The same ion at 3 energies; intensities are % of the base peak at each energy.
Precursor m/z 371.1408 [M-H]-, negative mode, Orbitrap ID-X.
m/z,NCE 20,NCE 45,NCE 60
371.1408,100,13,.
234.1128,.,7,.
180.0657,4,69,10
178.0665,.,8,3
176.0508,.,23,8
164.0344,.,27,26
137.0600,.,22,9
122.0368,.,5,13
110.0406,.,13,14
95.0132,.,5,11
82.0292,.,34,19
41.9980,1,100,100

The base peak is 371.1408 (C20H20FN2O4-) when the collision energy is low and 41.9980 (CNO-) when it is high.
- Assign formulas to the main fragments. 180.0657 C9H10NO3-; 164.0344 C8H6NO3-; 137.0600 C8H9O2-; 122.0368 C7H6O2-; 110.0406 C6H5FN-; 95.0132 C5H3O2-; 82.0292 C4H4NO-; 41.9980 CNO-
- Identify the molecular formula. C20H21FN2O4
- Assigned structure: c1cc(F)ccc1N1CC(CNC(=O)c2cc(OC)cc(OC)c2)CC1=O
